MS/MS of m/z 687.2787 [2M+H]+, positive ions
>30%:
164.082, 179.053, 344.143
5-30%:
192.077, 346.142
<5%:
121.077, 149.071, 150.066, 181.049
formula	C18H21N3O2S
smiles	CC1CCc2sc(C(=O)N3CCc4nn(C)c(=O)cc4C3)cc2C1
instrument	Bruker timsTOF Pro 2
collision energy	60 eV
ccs	257.9
